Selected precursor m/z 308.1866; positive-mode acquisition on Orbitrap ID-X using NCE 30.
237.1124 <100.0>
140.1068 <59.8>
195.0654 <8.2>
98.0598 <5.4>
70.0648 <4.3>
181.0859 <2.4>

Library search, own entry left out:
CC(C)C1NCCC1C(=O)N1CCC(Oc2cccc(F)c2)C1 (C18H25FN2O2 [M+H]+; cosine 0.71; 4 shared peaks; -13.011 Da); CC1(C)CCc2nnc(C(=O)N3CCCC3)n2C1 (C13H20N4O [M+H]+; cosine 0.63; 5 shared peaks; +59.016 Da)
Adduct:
[M+H]+
What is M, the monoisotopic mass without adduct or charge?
307.1784
What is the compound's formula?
C17H25NO4
Elemental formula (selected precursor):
C17H26NO4+
Assign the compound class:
Organic oxygen compounds > Organooxygen compounds > Carbonyl compounds
Structure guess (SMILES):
C(CCC(=O)c1c(OC)cc(OC)cc1OC)N1CCCC1
Give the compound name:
Buflomedil
